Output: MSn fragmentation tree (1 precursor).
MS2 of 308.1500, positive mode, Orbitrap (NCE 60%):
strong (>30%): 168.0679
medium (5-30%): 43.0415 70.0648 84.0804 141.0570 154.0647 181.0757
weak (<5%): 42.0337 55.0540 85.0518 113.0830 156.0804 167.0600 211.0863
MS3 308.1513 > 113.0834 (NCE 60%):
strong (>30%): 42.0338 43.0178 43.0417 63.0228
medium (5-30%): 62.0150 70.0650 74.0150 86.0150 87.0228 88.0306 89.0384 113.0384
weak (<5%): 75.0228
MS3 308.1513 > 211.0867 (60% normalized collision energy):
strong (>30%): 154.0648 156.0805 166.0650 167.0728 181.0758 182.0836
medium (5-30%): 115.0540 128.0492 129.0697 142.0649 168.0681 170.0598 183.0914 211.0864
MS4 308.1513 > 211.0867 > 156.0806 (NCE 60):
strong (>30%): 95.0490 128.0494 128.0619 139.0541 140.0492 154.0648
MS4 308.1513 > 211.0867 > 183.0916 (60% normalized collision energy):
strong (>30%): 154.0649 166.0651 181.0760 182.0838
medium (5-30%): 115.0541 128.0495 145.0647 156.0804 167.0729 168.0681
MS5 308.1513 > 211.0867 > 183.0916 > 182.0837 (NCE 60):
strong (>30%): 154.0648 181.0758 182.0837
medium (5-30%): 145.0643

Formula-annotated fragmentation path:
C17H18N5O+ -(C11H7N4)-> C6H11NO+
Question: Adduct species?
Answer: [M+H]+
Question: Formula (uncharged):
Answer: C17H17N5O
Question: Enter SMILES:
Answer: O=C(Cn1cc(-c2cnc3ccccc3c2)nn1)N1CCCC1
